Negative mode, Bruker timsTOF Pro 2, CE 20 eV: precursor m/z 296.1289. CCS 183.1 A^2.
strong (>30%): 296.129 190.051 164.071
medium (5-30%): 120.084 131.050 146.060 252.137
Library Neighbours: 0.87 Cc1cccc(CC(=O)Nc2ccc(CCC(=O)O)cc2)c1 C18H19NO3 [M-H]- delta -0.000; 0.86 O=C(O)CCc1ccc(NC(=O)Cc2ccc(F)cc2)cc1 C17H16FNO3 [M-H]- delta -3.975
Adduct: [M-H]-
Neutral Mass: 297.1365
Candidate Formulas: C18H19NO3 (-1.1 ppm), C13H19F4NO2 (+3.3 ppm), C12H21F2NO5 (-8.8 ppm), C9H24N5O2PS (-8.9 ppm); 28 CHNOPSFCl formulas within 10 ppm
Formula: C18H19NO3
Fragments: 252.137 C17H18NO-, 190.051 C10H8NO3-, 164.071 C9H10NO2-, 146.060 C9H8NO-, 131.050 C9H7O-
Smiles: Cc1ccc(CC(=O)Nc2ccc(CCC(=O)O)cc2)cc1
